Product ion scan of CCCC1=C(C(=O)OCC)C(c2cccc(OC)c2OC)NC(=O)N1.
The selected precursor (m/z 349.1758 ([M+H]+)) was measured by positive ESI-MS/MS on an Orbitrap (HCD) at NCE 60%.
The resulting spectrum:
187.0761:100 173.0841:87 203.0710:76 183.0776:61 176.0474:56 145.0652:55 165.0670:51 201.0918:43 171.0813:36 147.0558:34 200.0840:31 160.0524:30
